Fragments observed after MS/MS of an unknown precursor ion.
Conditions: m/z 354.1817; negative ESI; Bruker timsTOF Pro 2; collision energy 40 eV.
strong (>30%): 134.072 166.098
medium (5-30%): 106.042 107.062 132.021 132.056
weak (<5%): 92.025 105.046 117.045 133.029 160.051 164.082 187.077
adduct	[M-H]-
formula	C20H25N3O3
smiles	O(CC=CC)c1cccc(CC(=O)N2CC(OC)CC2c2ncc[nH]2)c1
name	2-[3-(but-2-en-1-yloxy)phenyl]-1-[(4R)-2-(1H-imidazol-2-yl)-4-methoxypyrrolidin-1-yl]ethan-1-one
